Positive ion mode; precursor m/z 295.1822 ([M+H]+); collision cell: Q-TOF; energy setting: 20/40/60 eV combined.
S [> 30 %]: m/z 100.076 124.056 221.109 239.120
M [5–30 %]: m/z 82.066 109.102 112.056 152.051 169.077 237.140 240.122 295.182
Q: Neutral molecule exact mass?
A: 294.1744
Q: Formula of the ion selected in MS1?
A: C16H24FN2O2+
Q: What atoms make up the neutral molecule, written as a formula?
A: C16H23FN2O2
Q: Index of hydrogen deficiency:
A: 6
Q: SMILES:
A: CC1(C)CC(NCC(=O)Nc2ccccc2F)C(C)(C)O1
Q: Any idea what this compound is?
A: N-(2-fluorophenyl)-2-[(2,2,5,5-tetramethyloxolan-3-yl)amino]acetamide
